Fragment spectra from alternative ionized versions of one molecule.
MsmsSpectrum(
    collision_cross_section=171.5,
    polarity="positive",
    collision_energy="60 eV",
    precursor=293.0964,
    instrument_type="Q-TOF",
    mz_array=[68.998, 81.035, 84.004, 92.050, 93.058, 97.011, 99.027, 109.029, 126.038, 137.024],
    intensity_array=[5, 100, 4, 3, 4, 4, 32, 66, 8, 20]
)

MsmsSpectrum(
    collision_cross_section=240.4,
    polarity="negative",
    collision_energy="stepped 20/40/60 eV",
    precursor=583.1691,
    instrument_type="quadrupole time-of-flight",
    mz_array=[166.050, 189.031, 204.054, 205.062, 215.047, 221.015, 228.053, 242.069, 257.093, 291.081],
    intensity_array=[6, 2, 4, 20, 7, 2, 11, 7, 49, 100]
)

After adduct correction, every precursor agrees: 292.0891 from 293.0964 as [M+H]+; 292.0882 from 583.1691 as [2M-H]-.
Suggest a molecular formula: C14H16N2O3S
Q: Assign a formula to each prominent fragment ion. from the [M+H]+ precursor, 137.024 C7H5O3+; 126.038 C6H8NS+; 109.029 C6H5O2+; 97.011 C5H5S+; 81.035 C5H5O+
Deduced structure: CN(Cc1ncc(CC)s1)C(=O)c1cc(O)cc(O)c1
